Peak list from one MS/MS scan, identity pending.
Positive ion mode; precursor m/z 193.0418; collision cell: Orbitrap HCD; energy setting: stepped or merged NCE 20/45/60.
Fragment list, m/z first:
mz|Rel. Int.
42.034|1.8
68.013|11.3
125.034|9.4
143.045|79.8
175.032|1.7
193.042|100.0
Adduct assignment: [M+H]+. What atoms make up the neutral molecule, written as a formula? C6H6F2N2O3. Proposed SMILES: Cn1nc(C(=O)O)cc1OC(F)F. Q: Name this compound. 5-(difluoromethoxy)-1-methyl-1H-pyrazole-3-carboxylic acid.
